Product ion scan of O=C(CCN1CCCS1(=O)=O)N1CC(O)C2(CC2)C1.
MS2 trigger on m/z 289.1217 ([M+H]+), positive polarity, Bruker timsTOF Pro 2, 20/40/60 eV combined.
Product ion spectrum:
70.066 2%
77.039 3%
79.055 4%
81.058 2%
94.066 7%
96.081 100%
114.092 3%
134.027 57%
168.102 5%
271.112 17%
289.122 8%
